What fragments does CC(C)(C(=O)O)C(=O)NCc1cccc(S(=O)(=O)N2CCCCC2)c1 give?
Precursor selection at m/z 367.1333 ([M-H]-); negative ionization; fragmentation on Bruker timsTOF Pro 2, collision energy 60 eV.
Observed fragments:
86.0612:17[C4H8NO-] 104.0505:30[C7H6N-] 117.0713:26 148.0437:78[C5H10NO2S-] 154.0098:16[C7H6O2S-] 168.0212:100 181.0330:77[C9H9O2S-] 195.0483:45[C10H11O2S-]
